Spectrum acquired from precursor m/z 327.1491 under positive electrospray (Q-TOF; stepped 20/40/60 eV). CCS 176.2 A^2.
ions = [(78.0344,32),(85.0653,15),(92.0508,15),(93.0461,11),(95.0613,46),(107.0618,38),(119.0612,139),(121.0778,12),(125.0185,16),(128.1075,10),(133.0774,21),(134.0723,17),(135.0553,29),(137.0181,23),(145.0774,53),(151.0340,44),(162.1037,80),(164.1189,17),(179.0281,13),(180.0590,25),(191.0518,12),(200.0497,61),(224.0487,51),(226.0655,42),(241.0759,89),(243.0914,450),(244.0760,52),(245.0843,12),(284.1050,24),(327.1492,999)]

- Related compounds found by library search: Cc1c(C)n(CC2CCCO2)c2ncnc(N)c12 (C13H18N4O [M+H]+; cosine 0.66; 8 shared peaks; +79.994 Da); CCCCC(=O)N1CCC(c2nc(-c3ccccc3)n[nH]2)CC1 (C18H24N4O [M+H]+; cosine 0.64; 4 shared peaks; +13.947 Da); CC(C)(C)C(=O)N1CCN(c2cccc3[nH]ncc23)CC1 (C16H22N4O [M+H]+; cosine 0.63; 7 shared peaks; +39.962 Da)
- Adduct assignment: [M+H]+
- Which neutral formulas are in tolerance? C14H20ClFN6 (-1.2 ppm), C14H22N4O3S (+1.7 ppm), C11H26N4O3S2 (-8.6 ppm); 44 CHNOPSFCl formulas within 10 ppm
- Predicted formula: C14H22N4O3S
- Main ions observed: 243.0914 C9H15N4O2S+; 241.0759 C9H13N4O2S+; 224.0487 C9H10N3O2S+; 200.0497 C7H10N3O2S+; 162.1037 C9H12N3+; 145.0774 C9H9N2+; 119.0612 C7H7N2+; 95.0613 C5H7N2+
- SMILES: CC(C)(C)C(=O)N1CCN(c2ncccc2S(N)(=O)=O)CC1
